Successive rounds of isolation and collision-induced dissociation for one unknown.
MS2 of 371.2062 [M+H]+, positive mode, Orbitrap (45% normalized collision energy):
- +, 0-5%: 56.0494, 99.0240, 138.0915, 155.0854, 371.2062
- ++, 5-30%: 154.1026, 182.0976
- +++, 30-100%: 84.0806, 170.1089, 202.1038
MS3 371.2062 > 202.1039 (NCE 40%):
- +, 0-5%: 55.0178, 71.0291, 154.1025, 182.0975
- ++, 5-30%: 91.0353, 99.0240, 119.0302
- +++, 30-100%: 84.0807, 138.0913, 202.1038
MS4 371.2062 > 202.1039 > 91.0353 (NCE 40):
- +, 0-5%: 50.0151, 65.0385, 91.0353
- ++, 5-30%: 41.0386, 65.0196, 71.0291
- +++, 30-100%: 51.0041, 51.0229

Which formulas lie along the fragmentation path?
C18H26F3N4O+ -(C8H12FN3)-> C10H14F2NO+ -(C6H9NO)-> C4H5F2+
1. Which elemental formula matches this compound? C18H25F3N4O
2. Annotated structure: C1C(N(C)c2ncnc(C(C)C)c2F)CCCN1C(=O)C1CC(F)(F)C1
